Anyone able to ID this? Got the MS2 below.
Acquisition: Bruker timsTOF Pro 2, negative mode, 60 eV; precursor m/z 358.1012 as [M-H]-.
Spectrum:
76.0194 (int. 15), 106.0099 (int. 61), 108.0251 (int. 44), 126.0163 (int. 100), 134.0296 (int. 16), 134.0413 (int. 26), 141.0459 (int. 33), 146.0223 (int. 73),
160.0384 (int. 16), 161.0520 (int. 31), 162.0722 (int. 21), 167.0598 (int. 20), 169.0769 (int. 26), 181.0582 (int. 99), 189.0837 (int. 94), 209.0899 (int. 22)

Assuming [M-H]-, subtracting the adduct gives 358.1012 + 1.0073 = 359.1085 Da for the neutral.
Of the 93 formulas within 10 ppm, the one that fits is C15H16F3N3O4 (-2.3 ppm, RDBE 8).
Explained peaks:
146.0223 C6H3F3N-, loss of C9H12N2O4
126.0163 C6H2F2N-, loss of C9H13FN2O4
108.0251 C6H3FN-, loss of C9H12F2N2O4
106.0099 C6HFN-, loss of C9H14F2N2O4
76.0194 C5H2N-, loss of C10H13F3N2O4
Explained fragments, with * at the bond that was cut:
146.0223 *c1ccc(C(F)(F)F)cn1
76.0194 *c1ccc(*)nc1
It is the C15H16F3N3O4 compound drawn as C(=O)(O)C1CCC(C(=O)NC)CN1C(=O)c1ccc(C(F)(F)F)cn1.
